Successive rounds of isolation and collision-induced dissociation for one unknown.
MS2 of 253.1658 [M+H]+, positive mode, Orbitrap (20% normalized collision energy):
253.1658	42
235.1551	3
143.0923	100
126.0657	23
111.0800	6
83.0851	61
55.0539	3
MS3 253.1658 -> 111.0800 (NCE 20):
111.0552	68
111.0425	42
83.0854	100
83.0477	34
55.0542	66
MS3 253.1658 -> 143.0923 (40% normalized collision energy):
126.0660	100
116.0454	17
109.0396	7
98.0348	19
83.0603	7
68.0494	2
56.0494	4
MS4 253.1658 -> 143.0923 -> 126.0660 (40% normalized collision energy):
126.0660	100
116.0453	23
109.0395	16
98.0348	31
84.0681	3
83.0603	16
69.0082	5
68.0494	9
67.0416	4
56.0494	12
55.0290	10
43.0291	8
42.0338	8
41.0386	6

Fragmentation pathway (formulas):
C12H21N4O2+ -(C5H10N4O)-> C7H11O+
C12H21N4O2+ -(C7H10O)-> C5H11N4O+ -(H3N)-> C5H8N3O+
Q: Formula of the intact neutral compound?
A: C12H20N4O2
Q: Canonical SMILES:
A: O=C(NCCCc1n[nH]c(=O)[nH]1)C1CCCCC1
